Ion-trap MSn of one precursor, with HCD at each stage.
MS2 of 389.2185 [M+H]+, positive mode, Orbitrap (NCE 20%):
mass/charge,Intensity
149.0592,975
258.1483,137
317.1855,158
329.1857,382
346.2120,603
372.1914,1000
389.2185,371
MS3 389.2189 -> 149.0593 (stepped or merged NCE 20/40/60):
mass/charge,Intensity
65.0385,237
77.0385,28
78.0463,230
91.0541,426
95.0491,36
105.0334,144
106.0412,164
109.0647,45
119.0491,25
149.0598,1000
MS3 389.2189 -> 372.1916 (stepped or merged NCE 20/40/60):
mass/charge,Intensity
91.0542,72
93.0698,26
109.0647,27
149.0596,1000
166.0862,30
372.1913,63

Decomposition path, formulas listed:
C20H29N4O4+ -(C11H20N4O2)-> C9H9O2+
C20H29N4O4+ -(H3N)-> C20H26N3O4+
Question: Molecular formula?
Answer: C20H28N4O4
Question: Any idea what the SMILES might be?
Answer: COc1cc(C)ccc1C(=O)N1CCC2(NC(=O)CCNC(N)=O)CCCC12
Question: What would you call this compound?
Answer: 3-(carbamoylamino)-N-[1-(2-methoxy-4-methylbenzoyl)-octahydrocyclopenta[b]pyrrol-3a-yl]propanamide
